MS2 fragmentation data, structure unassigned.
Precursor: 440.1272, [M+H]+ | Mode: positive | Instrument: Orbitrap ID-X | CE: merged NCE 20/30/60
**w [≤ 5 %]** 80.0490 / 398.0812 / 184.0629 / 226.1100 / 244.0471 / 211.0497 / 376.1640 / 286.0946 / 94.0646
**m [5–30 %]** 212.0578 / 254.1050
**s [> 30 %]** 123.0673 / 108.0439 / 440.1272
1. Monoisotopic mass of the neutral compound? 439.1202
2. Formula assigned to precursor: C22H22N3O5S+
3. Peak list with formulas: 398.0812 C19H16N3O5S+, 123.0673 C7H9NO+, 108.0439 C6H6NO+, 80.0490 C5H6N+
4. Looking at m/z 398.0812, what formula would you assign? C19H16N3O5S+
5. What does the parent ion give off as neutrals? C3H6 (propene) to 398.0812
6. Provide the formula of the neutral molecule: C22H21N3O5S
7. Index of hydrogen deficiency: 14
8. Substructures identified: lactam; methoxy; aniline nitrogen; sulfonamide; benzene ring; pyridine
9. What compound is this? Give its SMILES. CCCN1C(=O)c2cc(S(=O)(=O)Nc3ccccc3OC)ccc2Oc2cccnc21
